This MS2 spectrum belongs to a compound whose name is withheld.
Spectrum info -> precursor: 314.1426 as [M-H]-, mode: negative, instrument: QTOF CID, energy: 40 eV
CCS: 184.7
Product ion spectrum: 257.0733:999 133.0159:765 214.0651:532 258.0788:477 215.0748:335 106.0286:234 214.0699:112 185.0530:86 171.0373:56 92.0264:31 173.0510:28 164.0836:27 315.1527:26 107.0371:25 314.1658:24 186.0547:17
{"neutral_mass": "315.1495", "precursor_ion": "C16H17FN5O-", "fragments": "257.0733 C12H8FN5O-, 215.0748 C11H8FN4-, 133.0159 C5HN4O-", "formula": "C16H18FN5O", "rdbe": "10", "groups": "nitrile, urea, benzene ring, pyrazole, aryl fluoride", "smiles": "CC(C)(C)n1cc(C#N)c(NC(=O)NCc2cccc(F)c2)n1"}
